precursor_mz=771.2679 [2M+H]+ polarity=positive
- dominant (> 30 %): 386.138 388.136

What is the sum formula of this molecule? C19H20ClN5O2
Instrument: Bruker timsTOF Pro 2
Collision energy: 20 eV
CCS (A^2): 278.1
